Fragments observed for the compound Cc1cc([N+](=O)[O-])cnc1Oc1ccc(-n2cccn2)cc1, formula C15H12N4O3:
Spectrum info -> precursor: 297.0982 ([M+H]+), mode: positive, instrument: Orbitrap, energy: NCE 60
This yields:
MEDIUM:
154.0651 [C11H8N+],144.0682 [C9H8N2+],195.0918,143.0604 [C9H7N2+],183.0793,222.1029 [C14H12N3+],116.0495,133.0523,117.0573
TALL:
160.0631 [C9H8N2O+],132.0682 [C8H8N2+],131.0604 [C8H7N2+]
